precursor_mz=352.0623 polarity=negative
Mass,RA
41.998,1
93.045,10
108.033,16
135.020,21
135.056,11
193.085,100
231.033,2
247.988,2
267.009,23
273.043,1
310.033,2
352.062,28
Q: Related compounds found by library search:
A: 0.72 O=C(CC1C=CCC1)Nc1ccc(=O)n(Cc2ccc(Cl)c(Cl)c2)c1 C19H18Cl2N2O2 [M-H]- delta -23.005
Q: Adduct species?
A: [M-H]-
Q: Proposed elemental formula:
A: C16H17Cl2N3O2
Q: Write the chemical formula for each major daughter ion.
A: 267.009 C12H9Cl2N2O-, 193.085 C9H11N3O2-, 135.056 C7H7N2O-, 135.020 C6H3N2O2-, 93.045 C5H5N2-
Q: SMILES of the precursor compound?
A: c1c(Cn2cc(NC(=O)CC(C)N)ccc2=O)ccc(Cl)c1Cl
Q: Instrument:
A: Orbitrap ID-X
Q: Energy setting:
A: 30% (normalized)
